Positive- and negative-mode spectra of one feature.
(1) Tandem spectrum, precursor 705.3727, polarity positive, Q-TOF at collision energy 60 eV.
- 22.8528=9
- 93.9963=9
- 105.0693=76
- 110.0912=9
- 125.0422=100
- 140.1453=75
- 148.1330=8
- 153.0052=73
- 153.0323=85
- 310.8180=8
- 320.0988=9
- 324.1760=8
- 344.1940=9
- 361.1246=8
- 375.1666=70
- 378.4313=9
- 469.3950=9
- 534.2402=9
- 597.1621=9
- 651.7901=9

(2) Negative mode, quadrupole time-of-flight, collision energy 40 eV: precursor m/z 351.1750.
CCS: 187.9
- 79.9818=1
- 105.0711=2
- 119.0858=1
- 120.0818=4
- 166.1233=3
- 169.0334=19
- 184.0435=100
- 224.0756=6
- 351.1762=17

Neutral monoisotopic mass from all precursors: 352.1827 from 705.3727 as [2M+H]+, 352.1823 from 351.1750 as [M-H]-.
What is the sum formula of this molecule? C18H28N2O3S. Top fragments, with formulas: from the [2M+H]+ precursor, 140.1453 C9H18N+, 125.0422 C7H9S+, 105.0693 C8H9+. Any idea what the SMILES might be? N(CC1CCCC1)C(=O)C(C)(C)NS(=O)(=O)c1cc(C)ccc1C.
